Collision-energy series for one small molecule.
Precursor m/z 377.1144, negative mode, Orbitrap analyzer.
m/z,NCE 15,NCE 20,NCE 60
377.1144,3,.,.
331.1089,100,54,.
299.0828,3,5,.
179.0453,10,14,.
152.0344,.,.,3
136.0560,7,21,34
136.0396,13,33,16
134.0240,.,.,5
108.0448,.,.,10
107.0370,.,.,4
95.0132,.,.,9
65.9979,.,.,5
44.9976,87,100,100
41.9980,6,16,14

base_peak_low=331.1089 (C17H16FN2O4-); base_peak_high=44.9976 (CHO2-)
{"adduct": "[M+HCOO]-", "fragments": "331.1089 C17H16FN2O4-; 136.0560 C8H7FN-; 108.0448 C6H6NO-; 44.9976 CHO2-; 41.9980 CNO-", "formula": "C17H17FN2O4", "smiles": "c1c(F)cccc1C(CNC(=O)Nc1ccc2c(c1)OCO2)OC"}
